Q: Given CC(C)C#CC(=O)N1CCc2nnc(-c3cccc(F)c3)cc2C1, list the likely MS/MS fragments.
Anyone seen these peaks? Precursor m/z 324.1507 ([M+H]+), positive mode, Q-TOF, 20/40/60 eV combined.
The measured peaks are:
324.152: 100
309.127: 14
282.105: 9
281.101: 17
280.088: 5
266.109: 5
253.102: 3
252.094: 6
228.094: 32
227.086: 18
226.082: 8
225.082: 4
214.083: 4
213.082: 6
201.083: 5
133.052: 3
